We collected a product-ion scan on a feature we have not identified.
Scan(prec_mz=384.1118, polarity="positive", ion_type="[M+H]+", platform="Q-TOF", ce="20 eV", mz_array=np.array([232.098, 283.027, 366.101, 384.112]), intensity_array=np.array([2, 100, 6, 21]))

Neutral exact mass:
383.1037
Parent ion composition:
C20H19ClN3O3+
What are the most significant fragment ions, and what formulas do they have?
366.101 C20H17ClN3O2+; 283.027 C15H8ClN2O2+
Which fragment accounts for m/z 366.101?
C20H17ClN3O2+
What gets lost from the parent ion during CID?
H2O (water) to 366.101
MolecularFormula:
C20H18ClN3O3
What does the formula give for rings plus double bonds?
13
Which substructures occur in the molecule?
amide; alcohol; benzene ring; pyrrolidine; aryl chloride
What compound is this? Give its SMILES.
CC1(O)CCN(C(=O)c2ccccc2-c2nc(-c3cccc(Cl)c3)no2)C1
